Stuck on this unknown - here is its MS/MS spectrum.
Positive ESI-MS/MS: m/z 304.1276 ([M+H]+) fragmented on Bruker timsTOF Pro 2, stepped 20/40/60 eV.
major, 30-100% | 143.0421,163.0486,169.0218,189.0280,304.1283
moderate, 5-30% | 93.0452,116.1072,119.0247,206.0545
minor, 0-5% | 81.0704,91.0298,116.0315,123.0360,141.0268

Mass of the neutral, [M+H]+ basis: 304.1276 - 1.0073 = 303.1203 Da
32 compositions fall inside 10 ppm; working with C13H16F3N3O2 (+2.8 ppm; RDBE 6).
What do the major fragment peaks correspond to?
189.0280 C7H4F3N2O+, loss of C6H13NO
163.0486 C6H6F3N2+, loss of C7H11NO2
143.0421 C6H5F2N2+, loss of C7H12FNO2
116.1072 C6H14NO+, loss of C7H3F3N2O
93.0452 C5H5N2+, loss of C8H12F3NO2
Compound: O=C(Nc1ccc(C(F)(F)F)nc1)NC1(CO)CCCC1; Formula: C13H16F3N3O2
